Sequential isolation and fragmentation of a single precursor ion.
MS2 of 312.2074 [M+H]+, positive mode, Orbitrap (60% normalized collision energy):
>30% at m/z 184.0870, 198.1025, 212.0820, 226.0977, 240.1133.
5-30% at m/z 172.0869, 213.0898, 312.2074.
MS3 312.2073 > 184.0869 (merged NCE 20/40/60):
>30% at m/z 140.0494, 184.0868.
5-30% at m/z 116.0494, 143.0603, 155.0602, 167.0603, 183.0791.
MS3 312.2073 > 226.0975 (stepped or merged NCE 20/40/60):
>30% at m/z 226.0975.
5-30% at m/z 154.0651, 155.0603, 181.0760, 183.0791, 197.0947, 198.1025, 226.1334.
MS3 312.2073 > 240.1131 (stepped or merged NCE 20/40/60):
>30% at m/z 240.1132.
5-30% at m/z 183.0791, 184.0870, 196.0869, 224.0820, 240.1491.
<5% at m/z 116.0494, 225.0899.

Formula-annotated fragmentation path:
C19H26N3O+ -(C8H16O)-> C11H10N3+
C19H26N3O+ -(C6H14)-> C13H12N3O+
C19H26N3O+ -(C5H12)-> C14H14N3O+
Formula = C19H25N3O
Smiles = CCCCCc1nc(N)c(C#N)c(-c2ccco2)c1CCCC
Name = 2-amino-5-butyl-4-(furan-2-yl)-6-pentylpyridine-3-carbonitrile
